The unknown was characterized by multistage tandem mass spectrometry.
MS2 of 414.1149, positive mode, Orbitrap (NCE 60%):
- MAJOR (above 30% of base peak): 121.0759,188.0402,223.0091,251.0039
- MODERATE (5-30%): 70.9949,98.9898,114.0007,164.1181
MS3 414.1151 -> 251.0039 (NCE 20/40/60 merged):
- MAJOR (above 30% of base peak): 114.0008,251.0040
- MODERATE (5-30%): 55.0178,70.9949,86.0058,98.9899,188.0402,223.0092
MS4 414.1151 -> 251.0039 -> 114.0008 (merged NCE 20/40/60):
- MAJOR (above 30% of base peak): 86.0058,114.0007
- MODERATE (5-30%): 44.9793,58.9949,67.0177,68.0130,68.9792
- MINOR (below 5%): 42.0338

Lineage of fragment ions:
C20H21ClN5OS+ -(C9H13N3)-> C11H8ClN2OS+
{"adduct": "[M+H]+", "formula": "C20H20ClN5OS", "smiles": "O=C(Cc1csc(Nc2cccc(Cl)c2)n1)N1CCN(c2ccccn2)CC1"}
